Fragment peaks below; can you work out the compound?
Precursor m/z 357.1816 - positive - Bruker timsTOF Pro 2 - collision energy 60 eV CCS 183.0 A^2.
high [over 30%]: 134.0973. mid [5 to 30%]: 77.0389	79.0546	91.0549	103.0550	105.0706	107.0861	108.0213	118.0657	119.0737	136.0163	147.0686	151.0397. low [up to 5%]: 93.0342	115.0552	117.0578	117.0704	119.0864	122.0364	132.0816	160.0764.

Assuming [M+H]+, subtracting the adduct gives 357.1816 - 1.0073 = 356.1743 Da for the neutral.
The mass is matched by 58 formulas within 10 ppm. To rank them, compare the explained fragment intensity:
C17H25FN2O5 -1.2 ppm, 100%
C20H24N2O4 +2.0 ppm, 100%
C15H25ClN6O2 +4.4 ppm, 100%
C14H25N6O3P +4.9 ppm, 100%
C13H21FN8O3 +6.3 ppm, 100%
Rather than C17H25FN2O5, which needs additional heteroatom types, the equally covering C20H24N2O4 is selected (+2.0 ppm, RDBE 10).
Main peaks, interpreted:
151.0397 C8H7O3+, loss of C12H18N2O
134.0973 C9H12N+, loss of C11H13NO4
119.0737 C8H9N+, loss of C12H16NO4
107.0861 C8H11+, loss of C12H14N2O4
105.0706 C8H9+, loss of C12H16N2O4
91.0549 C7H7+, loss of C13H18N2O4
77.0389 C6H5+, loss of C14H20N2O4; phenyl
Observed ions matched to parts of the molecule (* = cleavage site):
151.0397 *Oc1c(OC)cccc1C(*)=O
119.0737 *Nc1cccc(C)c1C
107.0861 *c1cccc(C)c1C
105.0706 *c1cccc(C)c1C
The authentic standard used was 2-{[(2,3-dimethylphenyl)carbamoyl]methoxy}-3-methoxy-N,N-dimethylbenzamide, C20H24N2O4, SMILES COc1cccc(C(=O)N(C)C)c1OCC(=O)Nc1cccc(C)c1C.
